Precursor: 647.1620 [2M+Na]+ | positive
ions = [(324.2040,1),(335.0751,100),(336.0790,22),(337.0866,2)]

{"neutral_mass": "312.0859", "formula": "C15H12N4O4", "instrument": "Bruker timsTOF Pro 2", "collision_energy": "stepped 20/40/60 eV", "ccs": "245.3"}
